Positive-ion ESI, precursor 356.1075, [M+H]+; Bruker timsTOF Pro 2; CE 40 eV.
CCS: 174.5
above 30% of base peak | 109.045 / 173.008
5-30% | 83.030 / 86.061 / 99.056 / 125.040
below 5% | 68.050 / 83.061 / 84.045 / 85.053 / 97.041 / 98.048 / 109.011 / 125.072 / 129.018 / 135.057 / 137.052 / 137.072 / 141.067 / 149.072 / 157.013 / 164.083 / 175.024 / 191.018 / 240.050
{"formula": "C15H18FN3O4S", "diagnostic_ions": "109.045 = fluorobenzyl", "smiles": "N1(S(=O)(=O)c2cccc(C)c2F)CC(O)C(Oc2cnn(C)c2)C1"}
